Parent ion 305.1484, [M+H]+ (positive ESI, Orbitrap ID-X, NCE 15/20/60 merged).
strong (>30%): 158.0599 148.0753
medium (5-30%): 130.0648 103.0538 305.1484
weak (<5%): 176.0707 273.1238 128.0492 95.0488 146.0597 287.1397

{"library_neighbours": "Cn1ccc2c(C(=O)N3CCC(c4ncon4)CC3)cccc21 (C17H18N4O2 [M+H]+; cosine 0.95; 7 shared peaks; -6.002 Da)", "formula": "C16H20N2O4", "fragments": "158.0599 C10H8NO+, 130.0648 C9H8N+", "rdbe": "8", "groups": "carboxylic acid; amide; methoxy; benzene ring; indole", "smiles": "COCC(C)(CC(=O)O)NC(=O)c1cccc2c1ccn2C"}
